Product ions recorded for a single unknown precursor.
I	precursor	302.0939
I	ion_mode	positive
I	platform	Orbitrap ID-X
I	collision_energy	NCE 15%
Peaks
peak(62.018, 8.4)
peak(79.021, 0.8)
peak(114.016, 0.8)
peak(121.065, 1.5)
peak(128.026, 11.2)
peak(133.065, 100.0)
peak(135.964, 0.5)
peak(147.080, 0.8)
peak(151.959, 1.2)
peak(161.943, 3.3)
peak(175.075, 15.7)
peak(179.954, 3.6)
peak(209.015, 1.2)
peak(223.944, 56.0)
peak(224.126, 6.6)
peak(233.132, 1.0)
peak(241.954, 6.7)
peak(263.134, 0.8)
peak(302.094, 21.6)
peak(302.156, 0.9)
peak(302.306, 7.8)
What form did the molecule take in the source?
[M+H]+
Mass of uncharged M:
301.0870
Q: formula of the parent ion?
C17H17ClNO2+
Fragment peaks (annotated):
175.075 C11H11O2+; 133.065 C9H9O+; 128.026 C6H7ClN+
Which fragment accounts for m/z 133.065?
C9H9O+
For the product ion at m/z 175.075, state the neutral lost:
C6H6ClN
Formula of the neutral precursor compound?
C17H16ClNO2
Unsaturation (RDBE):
10
Substructure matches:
amide, benzene ring, aryl chloride
Inferred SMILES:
Clc1ccccc1NC(=O)CCc1ccc2c(c1)CCO2
